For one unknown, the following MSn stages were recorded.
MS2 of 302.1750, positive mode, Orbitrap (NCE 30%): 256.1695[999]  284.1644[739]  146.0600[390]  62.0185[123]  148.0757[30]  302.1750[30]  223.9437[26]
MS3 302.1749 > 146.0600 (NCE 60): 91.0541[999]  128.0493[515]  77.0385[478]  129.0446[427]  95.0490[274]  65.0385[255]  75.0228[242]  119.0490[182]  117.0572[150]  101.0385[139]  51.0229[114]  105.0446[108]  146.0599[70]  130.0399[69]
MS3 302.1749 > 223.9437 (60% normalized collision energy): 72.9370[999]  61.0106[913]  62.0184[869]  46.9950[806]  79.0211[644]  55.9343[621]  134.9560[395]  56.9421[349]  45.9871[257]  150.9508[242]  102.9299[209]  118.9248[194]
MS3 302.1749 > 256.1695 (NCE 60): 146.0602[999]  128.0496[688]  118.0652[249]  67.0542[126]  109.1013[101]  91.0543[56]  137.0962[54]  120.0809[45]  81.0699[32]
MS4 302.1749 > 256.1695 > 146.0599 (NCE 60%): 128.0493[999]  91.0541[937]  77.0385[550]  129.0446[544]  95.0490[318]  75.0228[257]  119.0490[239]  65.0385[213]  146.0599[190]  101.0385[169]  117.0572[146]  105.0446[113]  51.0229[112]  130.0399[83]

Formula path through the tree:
C18H24NO3+ -(C9H16O2)-> C9H8NO+
C18H24NO3+ -(CH2O2)-> C17H22NO+ -(C8H14)-> C9H8NO+
- Which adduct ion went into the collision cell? [M+H]+
- Top-ranked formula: C18H23NO3
- Molecule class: Organoheterocyclic compounds / Indoles and derivatives
- Structure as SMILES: CC1(C(=O)O)CCC(C(=O)N2CCc3ccccc32)C1(C)C
